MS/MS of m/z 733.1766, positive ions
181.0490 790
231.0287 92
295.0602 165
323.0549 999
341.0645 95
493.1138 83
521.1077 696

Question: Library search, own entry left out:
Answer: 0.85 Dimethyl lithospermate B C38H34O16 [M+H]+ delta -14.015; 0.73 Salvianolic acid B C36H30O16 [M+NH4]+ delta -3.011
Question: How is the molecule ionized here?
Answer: [M+H]+
Question: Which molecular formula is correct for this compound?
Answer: C37H32O16
Question: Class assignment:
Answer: Phenylpropanoids and polyketides / 2-arylbenzofuran flavonoids
Question: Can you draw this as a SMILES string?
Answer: C(=O)(OC)C(Cc1ccc(O)c(O)c1)OC(=O)C1c2c(C=CC(=O)OC(Cc3ccc(O)c(O)c3)C(=O)O)ccc(O)c2OC1c1ccc(O)c(O)c1
Question: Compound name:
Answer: 9''-Methyl salvianolate B
Question: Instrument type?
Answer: Orbitrap ID-X
Question: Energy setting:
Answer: NCE 15%
